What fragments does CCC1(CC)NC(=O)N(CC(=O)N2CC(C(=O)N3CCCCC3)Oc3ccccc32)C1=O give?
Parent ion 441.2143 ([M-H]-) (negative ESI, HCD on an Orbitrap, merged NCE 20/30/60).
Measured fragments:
mz,intensity,formula
441.215,664,C23H29N4O5-
245.129,999,C14H17N2O2-
126.092,780,C7H12NO-
116.050,106,
41.998,402,CNO-
